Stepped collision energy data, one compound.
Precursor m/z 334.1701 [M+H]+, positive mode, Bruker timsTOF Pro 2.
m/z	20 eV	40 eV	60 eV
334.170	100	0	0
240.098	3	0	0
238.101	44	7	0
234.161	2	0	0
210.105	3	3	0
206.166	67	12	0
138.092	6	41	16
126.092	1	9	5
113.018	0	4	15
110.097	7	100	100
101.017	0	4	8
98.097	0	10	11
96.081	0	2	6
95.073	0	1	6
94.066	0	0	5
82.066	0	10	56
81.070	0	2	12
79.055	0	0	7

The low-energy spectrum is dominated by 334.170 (C16H24N5OS+), the high-energy spectrum by 110.097 (C7H12N+).
fragments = 238.101 C11H16N3OS+; 206.166 C12H20N3+; 138.092 C8H12NO+; 113.018 C4H5N2S+; 110.097 C7H12N+; 98.097 C6H12N+; 82.066 C5H8N+; 81.070 C6H9+
formula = C16H23N5OS
smiles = Cc1cc(C)n(CC2CCCCN2CC(=O)Nc2nccs2)n1
name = 2-{2-[(3,5-dimethyl-1H-pyrazol-1-yl)methyl]piperidin-1-yl}-N-(1,3-thiazol-2-yl)acetamide
